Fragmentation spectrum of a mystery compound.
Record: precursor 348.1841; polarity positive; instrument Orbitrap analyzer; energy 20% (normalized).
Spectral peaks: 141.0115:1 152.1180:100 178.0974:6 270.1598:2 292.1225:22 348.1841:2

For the [M+H]+ case the neutral comes to 348.1841 - 1.0073 = 347.1768 Da.
Even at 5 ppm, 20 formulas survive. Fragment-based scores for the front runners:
C14H23F2N5O3 -0.2 ppm, 99%
C15H27FN3O3P -1.7 ppm, 100%
C16H27ClFN3O2 -2.2 ppm, 94%
C17H25N5OS -3.3 ppm, 100%
Tied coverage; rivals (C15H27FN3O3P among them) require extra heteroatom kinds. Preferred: C17H25N5OS, -3.3 ppm, RDBE 8.
Consistent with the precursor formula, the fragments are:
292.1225 C13H18N5OS+, loss of butene (C4H8)
178.0974 C9H12N3O+, loss of C8H14N2S
152.1180 C8H14N3+, loss of C9H12N2OS
Here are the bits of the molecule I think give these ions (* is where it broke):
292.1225 *n1cncc1C1CCCN(C(=O)NCc2nccs2)C1
178.0974 *C(=O)N1CCCC(c2cncn2*)C1
152.1180 *N1CCCC(c2cncn2*)C1
Hence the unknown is CC(C)(C)n1cncc1C1CCCN(C(=O)NCc2nccs2)C1, corresponding to C17H25N5OS.
